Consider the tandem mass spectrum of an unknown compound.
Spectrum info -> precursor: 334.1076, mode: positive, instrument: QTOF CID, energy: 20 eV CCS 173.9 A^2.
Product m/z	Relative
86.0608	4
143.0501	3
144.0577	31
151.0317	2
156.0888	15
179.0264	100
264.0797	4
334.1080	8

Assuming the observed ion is [M+H]+, M is 334.1076 - 1.0073 = 333.1003 Da.
74 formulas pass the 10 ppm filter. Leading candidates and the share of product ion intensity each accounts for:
C13H15N7O2S -1.4 ppm, 100%
C10H13F2N7O4 +1.8 ppm, 100%
C15H16ClN5O2 +3.2 ppm, 100%
C14H16N5O3P +3.7 ppm, 100%
C13H12FN7O3 +5.3 ppm, 100%
Same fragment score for C15H16ClN5O2 and C13H15N7O2S; reported formula C15H16ClN5O2 (error +3.2 ppm, RDBE 10).
Candidate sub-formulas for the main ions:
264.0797 C14H15ClNO2+, loss of CH2N4
179.0264 C10H8ClO+, loss of C5H9N5O
156.0888 C5H10N5O+, loss of C10H7ClO
86.0608 C4H8NO+, loss of C11H9ClN4O
Matched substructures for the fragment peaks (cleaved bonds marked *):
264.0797 *C1COCCN1C(=O)C1CC1c1ccccc1Cl
179.0264 *C(=O)C1CC1c1ccccc1Cl
156.0888 *N1CCOCC1c1nnn[nH]1
86.0608 *C1COCCN1*
It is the C15H16ClN5O2 compound drawn as O=C(C1CC1c1ccccc1Cl)N1CCOCC1c1nnn[nH]1.
